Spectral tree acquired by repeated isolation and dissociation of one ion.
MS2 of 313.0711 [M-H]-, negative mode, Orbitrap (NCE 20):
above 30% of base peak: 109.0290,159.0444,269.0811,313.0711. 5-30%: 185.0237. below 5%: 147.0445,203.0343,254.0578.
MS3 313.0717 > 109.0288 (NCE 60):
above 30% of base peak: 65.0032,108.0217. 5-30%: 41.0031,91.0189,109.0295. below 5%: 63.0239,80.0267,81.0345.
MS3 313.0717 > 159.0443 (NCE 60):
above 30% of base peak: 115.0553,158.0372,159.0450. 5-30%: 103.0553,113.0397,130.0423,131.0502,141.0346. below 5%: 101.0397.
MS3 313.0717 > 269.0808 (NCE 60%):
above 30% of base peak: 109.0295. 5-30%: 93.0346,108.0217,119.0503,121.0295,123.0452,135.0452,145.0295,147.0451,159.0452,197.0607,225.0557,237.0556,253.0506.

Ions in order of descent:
C17H13O6- -(C11H8O4)-> C6H5O2-
C17H13O6- -(C7H6O4)-> C10H7O2-
C17H13O6- -(CO2)-> C16H13O4-
1. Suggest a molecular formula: C17H14O6
2. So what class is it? Phenylpropanoids and polyketides > Stilbenes
3. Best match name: salvianolic acid F
4. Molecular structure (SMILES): O=C(O)C=Cc1ccc(O)c(O)c1C=Cc1ccc(O)c(O)c1
